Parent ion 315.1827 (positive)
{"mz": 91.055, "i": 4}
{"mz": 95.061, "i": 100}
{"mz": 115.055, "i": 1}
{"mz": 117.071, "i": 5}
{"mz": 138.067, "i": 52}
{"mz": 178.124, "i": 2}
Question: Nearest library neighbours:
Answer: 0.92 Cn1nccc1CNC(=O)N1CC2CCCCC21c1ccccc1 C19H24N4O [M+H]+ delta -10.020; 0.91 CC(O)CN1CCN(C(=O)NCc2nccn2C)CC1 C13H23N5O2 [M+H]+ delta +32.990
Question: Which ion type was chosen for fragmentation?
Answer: [M+H]+
Question: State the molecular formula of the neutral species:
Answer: C17H22N4O2
Question: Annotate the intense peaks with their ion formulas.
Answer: 138.067 C6H8N3O+; 117.071 C9H9+; 95.061 C5H7N2+
Question: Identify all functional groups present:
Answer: urea; benzene ring; morpholine; imidazole
Question: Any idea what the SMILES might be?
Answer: Cn1ccnc1CNC(=O)N1CCOC(Cc2ccccc2)C1
Question: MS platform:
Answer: Bruker timsTOF Pro 2
Question: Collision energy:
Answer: 40 eV
Question: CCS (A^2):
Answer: 177.7
